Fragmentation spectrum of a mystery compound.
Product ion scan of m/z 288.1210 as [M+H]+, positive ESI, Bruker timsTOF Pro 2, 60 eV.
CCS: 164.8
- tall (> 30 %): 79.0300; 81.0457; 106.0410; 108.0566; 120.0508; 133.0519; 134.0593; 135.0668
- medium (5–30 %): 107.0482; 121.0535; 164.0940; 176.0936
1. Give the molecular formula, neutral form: C12H13N7O2
2. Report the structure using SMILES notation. CN(C)c1ncnc2c1ncn2CC(=O)Nc1ccon1
